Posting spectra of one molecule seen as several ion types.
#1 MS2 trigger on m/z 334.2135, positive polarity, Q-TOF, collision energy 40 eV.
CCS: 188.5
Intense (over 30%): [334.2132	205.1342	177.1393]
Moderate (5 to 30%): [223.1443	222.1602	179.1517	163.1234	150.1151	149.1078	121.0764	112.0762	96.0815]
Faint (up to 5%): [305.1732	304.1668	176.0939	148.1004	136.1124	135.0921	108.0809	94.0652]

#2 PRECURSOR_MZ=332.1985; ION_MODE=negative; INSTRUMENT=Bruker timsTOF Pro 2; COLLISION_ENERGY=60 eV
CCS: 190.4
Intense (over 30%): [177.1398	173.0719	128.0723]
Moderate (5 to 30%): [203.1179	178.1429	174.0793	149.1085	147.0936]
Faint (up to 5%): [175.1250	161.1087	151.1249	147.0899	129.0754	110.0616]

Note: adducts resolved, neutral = 333.2062 from 334.2135 as [M+H]+; 333.2058 from 332.1985 as [M-H]-.
{"formula": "C18H27N3O3", "fragments": "from the [M-H]- precursor, 177.1398 C11H17N2-, 173.0719 C10H9N2O-, 149.1085 C9H13N2-, 147.0936 C9H11N2-, 128.0723 C6H10NO2-", "smiles": "CCC(C)c1nc(C)c(CC(=O)NC2CCC(C(=O)O)C2)c(C)n1"}
